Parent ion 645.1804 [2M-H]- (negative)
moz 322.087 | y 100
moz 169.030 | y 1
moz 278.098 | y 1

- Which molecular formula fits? C14H17N3O4S
- Instrument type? Bruker timsTOF Pro 2
- Energy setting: 20 eV
- Collision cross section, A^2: 233.0
